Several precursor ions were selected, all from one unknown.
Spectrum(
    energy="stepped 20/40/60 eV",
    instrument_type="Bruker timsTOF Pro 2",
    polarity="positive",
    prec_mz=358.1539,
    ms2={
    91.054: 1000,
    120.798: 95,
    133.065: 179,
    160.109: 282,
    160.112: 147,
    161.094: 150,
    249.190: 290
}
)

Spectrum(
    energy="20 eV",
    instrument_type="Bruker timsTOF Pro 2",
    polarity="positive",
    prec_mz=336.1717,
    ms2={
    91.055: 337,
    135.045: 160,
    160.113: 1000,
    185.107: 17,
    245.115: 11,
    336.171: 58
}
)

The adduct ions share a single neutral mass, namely 335.1647 from 358.1539 as [M+Na]+; 335.1644 from 336.1717 as [M+H]+.
Formula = C20H21N3O2
Fragments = from the [M+H]+ precursor, 160.113 C11H14N+; 91.055 C7H7+
Name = N-benzyl-N-{[5-(4-methoxyphenyl)-1,2,4-oxadiazol-3-yl]methyl}cyclopropanamine
Smiles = COc1ccc(-c2nc(CN(Cc3ccccc3)C3CC3)no2)cc1
